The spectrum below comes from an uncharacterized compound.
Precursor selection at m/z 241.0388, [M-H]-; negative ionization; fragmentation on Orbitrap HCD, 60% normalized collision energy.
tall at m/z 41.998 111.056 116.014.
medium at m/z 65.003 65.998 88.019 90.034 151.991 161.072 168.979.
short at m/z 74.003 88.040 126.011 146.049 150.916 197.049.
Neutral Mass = 242.0458
Fragments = 161.072 C9H9N2O-; 151.991 C7H3ClNO-; 126.011 C6H5ClN-; 116.014 C7H2NO-; 90.034 C6H4N-; 88.019 C6H2N-; 41.998 CNO-
Diagnostic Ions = 41.998 = cyanate
Formula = C10H11ClN2O3
Smiles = CN(C)C(=O)Nc1ccc(C(=O)O)c(Cl)c1
